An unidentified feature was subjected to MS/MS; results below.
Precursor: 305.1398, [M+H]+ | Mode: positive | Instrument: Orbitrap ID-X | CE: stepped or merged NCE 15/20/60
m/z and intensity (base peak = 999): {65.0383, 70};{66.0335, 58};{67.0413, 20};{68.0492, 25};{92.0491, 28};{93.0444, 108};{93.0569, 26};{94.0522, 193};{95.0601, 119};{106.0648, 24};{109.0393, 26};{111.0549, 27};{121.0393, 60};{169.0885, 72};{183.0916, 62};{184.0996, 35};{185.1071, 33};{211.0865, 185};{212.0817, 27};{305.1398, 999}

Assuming [M+H]+, subtracting the adduct gives 305.1398 - 1.0073 = 304.1325 Da for the neutral.
How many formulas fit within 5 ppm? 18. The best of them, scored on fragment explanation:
C18H16N4O +0.4 ppm, 100%
C10H18ClFN8 -0.6 ppm, 91%
C8H14F2N10O +1.7 ppm, 100%
C10H20N6O3S +2.5 ppm, 100%
C15H17FN4O2 -3.4 ppm, 100%
Rather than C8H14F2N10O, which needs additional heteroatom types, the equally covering C18H16N4O is selected (+0.4 ppm, RDBE 13).
Reading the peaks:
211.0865 C13H11N2O+, loss of C5H6N2
183.0916 C12H11N2+, loss of C6H6N2O
169.0885 C12H11N+, loss of C6H6N3O
121.0393 C6H5N2O+, loss of C12H12N2
95.0601 C5H7N2+, loss of C13H10N2O
94.0522 C5H6N2+, loss of C13H11N2O
93.0444 C5H5N2+, loss of C13H12N2O
Fragment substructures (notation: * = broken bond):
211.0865 *C(=O)Nc1ccc(Cc2ccncc2)cc1
183.0916 *Nc1ccc(Cc2ccncc2)cc1
169.0885 *c1ccc(Cc2ccncc2)cc1
121.0393 *C(=O)c1ccnnc1C
Everything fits Cc1nnccc1C(=O)Nc1ccc(Cc2ccncc2)cc1, a C18H16N4O molecule.
